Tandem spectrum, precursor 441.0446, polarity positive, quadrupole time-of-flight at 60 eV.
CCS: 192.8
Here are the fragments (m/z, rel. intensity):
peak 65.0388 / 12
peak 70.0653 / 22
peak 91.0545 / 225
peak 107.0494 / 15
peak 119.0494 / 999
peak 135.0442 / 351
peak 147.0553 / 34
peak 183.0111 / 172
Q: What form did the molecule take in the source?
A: [M+H]+
Q: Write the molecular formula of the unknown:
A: C19H18Cl2N2O4S
Q: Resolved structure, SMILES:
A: O=S(=O)(c1ccc2c(c1)CCO2)N1CCCC1C(=O)Nc1cc(Cl)ccc1Cl
